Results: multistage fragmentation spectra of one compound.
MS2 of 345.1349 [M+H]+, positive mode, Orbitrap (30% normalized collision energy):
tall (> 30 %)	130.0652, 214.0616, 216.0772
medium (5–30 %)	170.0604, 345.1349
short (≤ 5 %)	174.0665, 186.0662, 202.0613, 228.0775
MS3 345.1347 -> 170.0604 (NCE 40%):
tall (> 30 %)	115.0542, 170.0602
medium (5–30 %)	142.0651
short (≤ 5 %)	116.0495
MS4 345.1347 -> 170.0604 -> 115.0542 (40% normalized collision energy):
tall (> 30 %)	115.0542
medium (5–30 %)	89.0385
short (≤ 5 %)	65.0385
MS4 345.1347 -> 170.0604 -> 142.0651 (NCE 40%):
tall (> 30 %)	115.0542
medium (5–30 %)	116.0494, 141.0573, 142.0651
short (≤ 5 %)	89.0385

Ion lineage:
C20H17N4O2+ -(C9H9N3O)-> C11H8NO+ -(C2HNO)-> C9H7+
C20H17N4O2+ -(C9H9N3O)-> C11H8NO+ -(CO)-> C10H8N+
Question: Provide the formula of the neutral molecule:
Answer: C20H16N4O2
Question: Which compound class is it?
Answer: Organoheterocyclic compounds > Diazanaphthalenes > Benzodiazines
Question: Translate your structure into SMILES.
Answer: O=C1NCc2nc3ccccc3c(=O)n2C1Cc1c[nH]c2ccccc12
Question: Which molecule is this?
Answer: Glyantrypine
Question: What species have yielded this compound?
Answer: Aspergillus clavatus
